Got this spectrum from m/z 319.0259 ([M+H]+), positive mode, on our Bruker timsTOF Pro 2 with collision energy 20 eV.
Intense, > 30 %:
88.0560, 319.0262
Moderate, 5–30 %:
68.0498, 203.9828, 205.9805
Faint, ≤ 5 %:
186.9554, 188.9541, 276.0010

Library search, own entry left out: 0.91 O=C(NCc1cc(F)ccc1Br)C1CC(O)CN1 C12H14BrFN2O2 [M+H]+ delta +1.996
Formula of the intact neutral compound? C12H13BrF2N2O
Deduce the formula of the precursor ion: C12H14BrF2N2O+
Main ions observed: 186.9554 C7H5BrF+, 88.0560 C4H7FN+, 68.0498 C4H6N+
Output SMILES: O=C(NCc1cc(Br)ccc1F)C1CC(F)CN1
